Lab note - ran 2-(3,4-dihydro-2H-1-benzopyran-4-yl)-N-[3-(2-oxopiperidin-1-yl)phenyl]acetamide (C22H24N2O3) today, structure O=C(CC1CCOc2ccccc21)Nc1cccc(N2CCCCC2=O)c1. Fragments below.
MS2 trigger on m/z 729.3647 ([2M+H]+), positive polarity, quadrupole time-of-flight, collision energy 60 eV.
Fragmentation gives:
mz | relative abundance | assignment
--- | --- | ---
131.0499 | 2 | C9H7O+
133.0658 | 16 | C9H9O+
191.1186 | 100 | C11H15N2O+
215.1176 | 7 | C13H15N2O+
233.1294 | 14 | C13H17N2O2+
365.1875 | 58 | C22H25N2O3+
Collision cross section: 260.9
